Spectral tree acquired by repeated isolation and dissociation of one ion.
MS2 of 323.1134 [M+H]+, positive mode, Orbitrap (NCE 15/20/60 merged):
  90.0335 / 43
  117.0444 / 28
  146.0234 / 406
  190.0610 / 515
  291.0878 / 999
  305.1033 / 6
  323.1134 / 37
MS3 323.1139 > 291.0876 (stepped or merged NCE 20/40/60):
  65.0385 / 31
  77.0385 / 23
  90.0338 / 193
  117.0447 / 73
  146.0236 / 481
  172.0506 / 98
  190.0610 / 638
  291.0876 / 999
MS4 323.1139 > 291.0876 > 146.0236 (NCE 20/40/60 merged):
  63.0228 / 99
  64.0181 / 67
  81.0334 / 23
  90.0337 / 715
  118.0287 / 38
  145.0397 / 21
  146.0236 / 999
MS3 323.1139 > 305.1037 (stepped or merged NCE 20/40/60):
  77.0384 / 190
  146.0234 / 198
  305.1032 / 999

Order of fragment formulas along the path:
C17H15N4O3+ -(CH4O)-> C16H11N4O2+ -(C8H7N3)-> C8H4NO2+
C17H15N4O3+ -(H2O)-> C17H13N4O2+
Q: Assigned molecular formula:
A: C17H14N4O3
Q: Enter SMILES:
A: COC(=O)c1ccccc1NC(=O)c1ncn(-c2ccccc2)n1
